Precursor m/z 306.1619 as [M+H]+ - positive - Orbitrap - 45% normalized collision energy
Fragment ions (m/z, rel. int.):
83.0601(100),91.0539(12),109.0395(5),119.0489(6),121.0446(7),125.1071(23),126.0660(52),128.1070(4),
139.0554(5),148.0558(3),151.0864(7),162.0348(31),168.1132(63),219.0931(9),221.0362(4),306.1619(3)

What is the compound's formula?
C16H20FN3O2
Structure, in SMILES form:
CC(C)c1cc(C(=O)NC(CO)c2ccc(F)cc2)n(C)n1
